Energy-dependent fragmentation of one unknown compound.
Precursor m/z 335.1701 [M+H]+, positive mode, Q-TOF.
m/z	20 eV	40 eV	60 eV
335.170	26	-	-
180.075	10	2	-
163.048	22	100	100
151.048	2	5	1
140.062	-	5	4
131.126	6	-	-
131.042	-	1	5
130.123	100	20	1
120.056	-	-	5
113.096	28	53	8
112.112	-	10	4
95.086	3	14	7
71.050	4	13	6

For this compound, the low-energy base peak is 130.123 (C7H16NO+) and the high-energy base peak is 163.048 (C6H6F3N2+).
Fragments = 180.075 C6H9F3N3+, 163.048 C6H6F3N2+, 130.123 C7H16NO+, 113.096 C7H13O+, 95.086 C7H11+, 71.050 C4H7O+
Formula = C14H21F3N4O2
Name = 3-{[1-methyl-3-(trifluoromethyl)-1H-pyrazol-4-yl]methyl}-1-[1-(oxolan-2-yl)propyl]urea
Smiles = CCC(NC(=O)NCc1cn(C)nc1C(F)(F)F)C1CCCO1
